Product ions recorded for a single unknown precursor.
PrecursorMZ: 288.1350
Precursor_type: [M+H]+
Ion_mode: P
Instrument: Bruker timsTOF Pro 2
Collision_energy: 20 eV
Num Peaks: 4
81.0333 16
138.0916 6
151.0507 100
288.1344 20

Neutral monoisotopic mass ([M+H]+): 288.1350 - 1.0073 = 287.1277 Da
There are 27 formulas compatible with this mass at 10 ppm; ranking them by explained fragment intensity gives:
C8H17N9OS +0.2 ppm, 100%
C12H18FN3O4 -1.4 ppm, 100%
C15H17N3O3 +2.5 ppm, 100%
C13H22NO4P -3.2 ppm, 100%
Result: C15H17N3O3 (+2.5 ppm, RDBE 9). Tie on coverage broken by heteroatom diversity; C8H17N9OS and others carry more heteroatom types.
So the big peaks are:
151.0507 C7H7N2O2+, loss of C8H11NO
138.0916 C8H12NO+, loss of C7H6N2O2
81.0333 C5H5O+, loss of C10H13N3O2
Assign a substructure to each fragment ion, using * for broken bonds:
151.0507 *C(=O)Nc1cccnc1OC
138.0916 *N(Cc1ccco1)C1CC1
81.0333 *Cc1ccco1
Annotation: COc1ncccc1NC(=O)N(Cc1ccco1)C1CC1, C15H17N3O3
